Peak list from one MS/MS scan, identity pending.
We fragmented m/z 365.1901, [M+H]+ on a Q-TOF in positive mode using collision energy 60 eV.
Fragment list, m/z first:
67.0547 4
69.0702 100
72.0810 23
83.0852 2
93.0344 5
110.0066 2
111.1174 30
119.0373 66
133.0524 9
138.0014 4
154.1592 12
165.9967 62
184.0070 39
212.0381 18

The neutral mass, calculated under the [M+H]+ assumption, is 365.1901 - 1.0073 = 364.1828 Da.
Of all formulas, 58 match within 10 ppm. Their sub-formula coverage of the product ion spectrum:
C12H28N8OS2 +0.2 ppm, 73%
C17H22F2N6O +1.4 ppm, 76%
C19H28N2O3S +2.1 ppm, 99%
C14H29ClN6OS +4.4 ppm, 96%
The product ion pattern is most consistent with C19H28N2O3S (mass error +2.1 ppm, RDBE 7).
Explained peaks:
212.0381 C9H10NO3S+, loss of C10H19N
184.0070 C7H6NO3S+, loss of C12H23N
165.9967 C7H4NO2S+, loss of C12H25NO
154.1592 C10H20N+, loss of C9H9NO3S
133.0524 C8H7NO+, loss of C11H22NO2S
119.0373 C7H5NO+, loss of C12H24NO2S
111.1174 C8H15+, loss of C11H14N2O3S
72.0810 C4H10N+, loss of C15H19NO3S
69.0702 C5H9+, loss of C14H20N2O3S
Substructure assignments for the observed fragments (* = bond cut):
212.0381 *c1nc2cc(S(=O)(=O)CC)ccc2o1
184.0070 *c1nc2cc(S(*)(=O)=O)ccc2o1
154.1592 *CN(C)C(C)C1CCCCC1
133.0524 *Cc1nc2cc(*)ccc2o1
Best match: CCS(=O)(=O)c1ccc2oc(CN(C)C(C)C3CCCCC3)nc2c1 [C19H28N2O3S]
